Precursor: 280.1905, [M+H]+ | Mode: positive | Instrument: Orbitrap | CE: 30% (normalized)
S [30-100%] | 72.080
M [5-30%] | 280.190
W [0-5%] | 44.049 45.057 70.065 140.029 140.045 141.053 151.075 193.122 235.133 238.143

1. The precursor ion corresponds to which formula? C16H26NO3+
2. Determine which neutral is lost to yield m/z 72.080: C12H16O3
3. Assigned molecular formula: C16H25NO3
4. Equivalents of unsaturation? 5
5. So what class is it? Prenol lipids / Monoterpenoids
6. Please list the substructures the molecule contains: ester; tertiary amine; benzene ring
7. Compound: Moxisylyte
8. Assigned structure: CC(=O)Oc1cc(C(C)C)c(OCCN(C)C)cc1C
